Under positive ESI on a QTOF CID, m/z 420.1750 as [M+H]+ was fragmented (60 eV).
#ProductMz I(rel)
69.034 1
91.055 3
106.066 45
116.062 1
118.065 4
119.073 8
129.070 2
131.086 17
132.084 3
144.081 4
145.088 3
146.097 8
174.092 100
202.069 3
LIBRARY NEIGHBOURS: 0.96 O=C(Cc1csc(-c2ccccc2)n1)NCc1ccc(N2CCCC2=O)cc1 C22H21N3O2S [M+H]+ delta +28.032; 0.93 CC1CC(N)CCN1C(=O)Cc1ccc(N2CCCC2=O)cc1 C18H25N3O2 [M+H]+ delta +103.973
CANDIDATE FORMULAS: C17H30F4NO2PS (+1.5 ppm), C16H27ClFN7OS (+1.6 ppm), C24H25N3O2S (+2.3 ppm), C13H22F5N7O3 (-6.5 ppm); 145 CHNOPSFCl formulas within 10 ppm
FORMULA: C24H25N3O2S
SMILES: Cc1ccc(-c2nc(CC(=O)NCc3ccc(N4CCCC4=O)cc3)cs2)c(C)c1
NAME: 2-[2-(2,4-dimethylphenyl)-1,3-thiazol-4-yl]-N-{[4-(2-oxopyrrolidin-1-yl)phenyl]methyl}acetamide
